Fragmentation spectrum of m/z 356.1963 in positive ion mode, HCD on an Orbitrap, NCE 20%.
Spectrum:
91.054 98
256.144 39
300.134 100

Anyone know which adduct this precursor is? [M+H]+
State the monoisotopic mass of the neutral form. 355.1896
Assign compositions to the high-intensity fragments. 300.134 C16H18N3O3+; 256.144 C15H18N3O+; 91.054 C7H7+
Neutral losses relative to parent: C4H8 (butene) to 300.134
Which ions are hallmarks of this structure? 91.054 = benzyl/tropylium
Which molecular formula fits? C20H25N3O3
Calc. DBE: 10
Give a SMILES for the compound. c1ccccc1COC(=O)Nc1cc(C2CCC(=O)C2)nn1C(C)(C)C
